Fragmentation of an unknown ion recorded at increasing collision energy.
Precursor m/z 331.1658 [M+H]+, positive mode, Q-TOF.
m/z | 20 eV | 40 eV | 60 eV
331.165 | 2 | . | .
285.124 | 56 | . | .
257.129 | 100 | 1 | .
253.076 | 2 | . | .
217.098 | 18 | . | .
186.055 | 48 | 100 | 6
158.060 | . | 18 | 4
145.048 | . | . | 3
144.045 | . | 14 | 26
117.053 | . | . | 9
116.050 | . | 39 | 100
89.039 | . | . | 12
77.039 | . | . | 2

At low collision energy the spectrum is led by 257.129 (C15H17N2O2+); at high energy, 116.050 (C8H6N+) takes over.
- Molecular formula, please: C18H22N2O4
- Can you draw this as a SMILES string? CCOC(=O)C(C)(C)N(C)C(=O)c1nc(-c2ccccc2)oc1C
